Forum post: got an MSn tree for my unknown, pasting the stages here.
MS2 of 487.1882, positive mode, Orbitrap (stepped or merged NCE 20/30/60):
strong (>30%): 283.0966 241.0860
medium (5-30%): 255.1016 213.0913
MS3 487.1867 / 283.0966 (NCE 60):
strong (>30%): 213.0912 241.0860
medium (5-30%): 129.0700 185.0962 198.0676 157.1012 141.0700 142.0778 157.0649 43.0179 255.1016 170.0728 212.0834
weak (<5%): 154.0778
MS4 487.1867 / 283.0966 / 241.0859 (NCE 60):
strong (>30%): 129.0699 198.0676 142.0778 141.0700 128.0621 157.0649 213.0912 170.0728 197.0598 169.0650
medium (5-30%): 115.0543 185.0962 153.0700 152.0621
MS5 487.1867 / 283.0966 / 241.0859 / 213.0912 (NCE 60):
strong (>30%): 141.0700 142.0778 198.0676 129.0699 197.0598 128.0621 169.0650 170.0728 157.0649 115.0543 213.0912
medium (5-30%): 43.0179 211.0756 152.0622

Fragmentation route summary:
C28H27N2O6+, minus C11H12N2O2 gives C17H15O4+, minus C2H2O gives C15H13O3+, minus CO gives C14H13O2+
Q: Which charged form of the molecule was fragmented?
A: [M+H]+
Q: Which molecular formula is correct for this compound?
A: C28H26N2O6
Q: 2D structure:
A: Cc1oc2cc3oc(=O)c(CCC(=O)NC(Cc4c[nH]c5ccccc45)C(=O)O)c(C)c3cc2c1C
Q: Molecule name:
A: EiM07-28450
